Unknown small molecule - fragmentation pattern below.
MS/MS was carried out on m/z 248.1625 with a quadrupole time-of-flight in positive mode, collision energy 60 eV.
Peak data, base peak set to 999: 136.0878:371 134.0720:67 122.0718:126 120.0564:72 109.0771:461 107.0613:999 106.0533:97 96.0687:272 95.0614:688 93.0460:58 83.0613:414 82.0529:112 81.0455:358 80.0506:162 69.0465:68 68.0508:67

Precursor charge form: [M+H]+. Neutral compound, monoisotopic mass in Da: 247.1545. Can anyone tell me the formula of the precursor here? C11H18N7+. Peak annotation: 136.0878 C7H10N3+; 109.0771 C6H9N2+; 107.0613 C6H7N2+; 96.0687 C5H8N2+; 95.0614 C5H7N2+; 83.0613 C4H7N2+; 81.0455 C4H5N2+; 80.0506 C5H6N+. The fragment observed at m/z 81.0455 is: C4H5N2+. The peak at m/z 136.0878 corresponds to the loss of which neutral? C4H8N4. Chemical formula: C11H17N7. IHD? 7. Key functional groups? tertiary amine, imidazole. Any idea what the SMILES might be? CCCn1nnnc1CN1CCn2ccnc2C1.
